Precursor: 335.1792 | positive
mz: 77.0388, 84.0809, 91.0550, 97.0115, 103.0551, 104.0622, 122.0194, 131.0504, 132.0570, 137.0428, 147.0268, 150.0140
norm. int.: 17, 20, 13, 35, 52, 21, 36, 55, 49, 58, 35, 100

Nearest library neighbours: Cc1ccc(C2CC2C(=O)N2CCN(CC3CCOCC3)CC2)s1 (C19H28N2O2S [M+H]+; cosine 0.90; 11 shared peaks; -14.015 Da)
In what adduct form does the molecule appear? [M+H]+
Identify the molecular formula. C18H26N2O2S
Ion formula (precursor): C18H27N2O2S+
Major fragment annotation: 150.0140 C8H6OS+, 147.0268 C9H7S+, 137.0428 C8H9S+, 132.0570 C9H8O+, 131.0504 C9H7O+, 122.0194 C7H6S+, 97.0115 C5H5S+, 84.0809 C5H10N+
Index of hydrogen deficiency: 7
Present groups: amide; tertiary amine; morpholine; pyrrolidine; thiophene
Elucidated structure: Cc1ccc(C2CC2C(=O)N2CC(C)C(N3CCOCC3)C2)s1
Record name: 4-{4-methyl-1-[2-(5-methylthiophen-2-yl)cyclopropanecarbonyl]pyrrolidin-3-yl}morpholine
MS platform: Bruker timsTOF Pro 2
Which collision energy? 60 eV
CCS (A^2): 178.9
